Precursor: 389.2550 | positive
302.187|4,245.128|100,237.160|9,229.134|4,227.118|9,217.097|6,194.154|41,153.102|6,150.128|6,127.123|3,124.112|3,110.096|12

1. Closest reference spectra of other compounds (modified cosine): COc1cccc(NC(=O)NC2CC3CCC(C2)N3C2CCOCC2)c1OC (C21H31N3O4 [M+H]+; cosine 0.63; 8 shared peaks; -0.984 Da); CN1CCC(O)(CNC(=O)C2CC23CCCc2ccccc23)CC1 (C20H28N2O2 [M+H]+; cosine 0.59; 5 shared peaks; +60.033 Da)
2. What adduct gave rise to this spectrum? [M+H]+
3. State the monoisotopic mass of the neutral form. 388.2474
4. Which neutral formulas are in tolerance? C21H32N4O3 (+0.7 ppm), C14H32N10OS (-1.0 ppm), C18H33FN4O4 (-2.2 ppm), C16H33ClN8O (+2.9 ppm), C19H37N2O4P (-3.5 ppm); 19 CHNOPSFCl formulas within 5 ppm
5. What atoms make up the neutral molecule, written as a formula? C21H32N4O3
6. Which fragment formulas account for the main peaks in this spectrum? 245.128 C14H17N2O2+; 227.118 C14H15N2O+; 110.096 C7H12N+
7. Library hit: 4-ACETAMIDO-N-[3-(MORPHOLIN-4-YL)PROPYL]-2-(PIPERIDIN-1-YL)BENZAMIDE
8. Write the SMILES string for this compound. N(CCCN1CCOCC1)C(=O)c1ccc(NC(C)=O)cc1N1CCCCC1
9. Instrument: Orbitrap ID-X
10. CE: NCE 45%
